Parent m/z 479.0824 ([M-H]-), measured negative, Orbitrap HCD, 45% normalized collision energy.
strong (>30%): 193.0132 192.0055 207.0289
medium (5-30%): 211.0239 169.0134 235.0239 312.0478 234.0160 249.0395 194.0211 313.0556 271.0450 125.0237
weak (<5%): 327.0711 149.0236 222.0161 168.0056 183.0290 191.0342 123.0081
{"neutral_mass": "480.0904", "candidate_formulas": "C26H16N4O4S (+0.9 ppm), C18H32Cl2FO3PS2 (+1.1 ppm), C21H20O13 (-1.5 ppm), C12H18F5N8O3PS (+3.4 ppm); 246 CHNOPSFCl formulas within 5 ppm", "formula": "C21H20O13", "fragments": "211.0239 C9H7O6-; 207.0289 C10H7O5-; 193.0132 C9H5O5-; 192.0055 C9H4O5-; 169.0134 C7H5O5-", "diagnostic_ions": "169.0134 = gallate", "rdbe": "12", "class": "Benzenoids > Benzene and substituted derivatives", "np_class": "Shikimates and Phenylpropanoids / Coumarins", "name": "11-o-Galloylbergenin", "smiles": "COc1c(O)cc2c(c1O)C1OC(COC(=O)c3cc(O)c(O)c(O)c3)C(O)C(O)C1OC2=O", "reported_from": "Peltophorum africanum, Mallotus japonicus, Lotus japonicus, Lotus corniculatus, among others"}
